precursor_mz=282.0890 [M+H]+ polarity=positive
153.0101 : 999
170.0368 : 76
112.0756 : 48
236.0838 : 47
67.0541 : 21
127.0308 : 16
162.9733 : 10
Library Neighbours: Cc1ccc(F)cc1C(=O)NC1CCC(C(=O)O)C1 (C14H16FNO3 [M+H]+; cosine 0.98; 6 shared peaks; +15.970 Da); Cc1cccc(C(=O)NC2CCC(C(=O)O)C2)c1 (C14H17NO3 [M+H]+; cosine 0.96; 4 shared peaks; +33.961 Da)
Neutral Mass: 281.0819
Candidate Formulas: C12H18ClF2NS (+0.2 ppm), C14H16ClNO3 (-0.5 ppm), C15H11F4N (-3.7 ppm); 18 CHNOPSFCl formulas within 5 ppm
Formula: C14H16ClNO3
Fragments: 236.0838 C13H15ClNO+, 170.0368 C8H9ClNO+, 153.0101 C8H6ClO+, 112.0756 C6H10NO+
Smiles: Cc1ccc(C(=O)NC2CCC(C(=O)O)C2)cc1Cl
Instrument: Orbitrap ID-X
Collision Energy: NCE 30%
